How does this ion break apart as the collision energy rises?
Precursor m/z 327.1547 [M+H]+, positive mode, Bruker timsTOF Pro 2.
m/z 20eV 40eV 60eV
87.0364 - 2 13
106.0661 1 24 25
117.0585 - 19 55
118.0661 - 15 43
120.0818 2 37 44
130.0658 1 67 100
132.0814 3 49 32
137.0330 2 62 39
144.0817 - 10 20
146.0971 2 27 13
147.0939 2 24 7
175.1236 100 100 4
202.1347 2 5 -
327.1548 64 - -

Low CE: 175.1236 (C11H15N2+) most intense. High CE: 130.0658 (C9H8N+) most intense.
Major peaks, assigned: 175.1236 C11H15N2+, 147.0939 C9H11N2+, 146.0971 C10H12N+, 144.0817 C10H10N+, 132.0814 C9H10N+, 130.0658 C9H8N+, 120.0818 C8H10N+, 118.0661 C8H8N+. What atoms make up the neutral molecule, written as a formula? C14H17F3N6. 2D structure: C1CC(c2ccncc2)CN(Cc2nnnn2CC(F)(F)F)C1.
